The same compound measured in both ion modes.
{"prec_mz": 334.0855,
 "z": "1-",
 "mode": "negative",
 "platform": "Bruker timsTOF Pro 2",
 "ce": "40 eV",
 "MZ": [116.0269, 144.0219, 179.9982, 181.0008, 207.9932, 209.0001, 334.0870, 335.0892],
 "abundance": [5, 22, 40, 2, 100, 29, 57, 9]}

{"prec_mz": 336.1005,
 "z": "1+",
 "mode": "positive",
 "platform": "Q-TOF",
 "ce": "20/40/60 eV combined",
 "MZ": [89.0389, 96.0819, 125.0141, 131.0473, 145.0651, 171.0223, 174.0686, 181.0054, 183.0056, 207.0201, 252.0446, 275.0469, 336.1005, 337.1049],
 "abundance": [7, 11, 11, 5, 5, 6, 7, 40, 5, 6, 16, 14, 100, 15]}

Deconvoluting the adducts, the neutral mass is 335.0928 from 334.0855 as [M-H]-, 335.0932 from 336.1005 as [M+H]+.
1. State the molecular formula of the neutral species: C17H18ClNO4
2. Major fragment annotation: from the [M-H]- precursor, 207.9932 C10H5ClO3-; 179.9982 C9H5ClO2-
3. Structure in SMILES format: O=c1cc(CN2CCOCC3(CC3)C2)c2cc(Cl)c(O)cc2o1
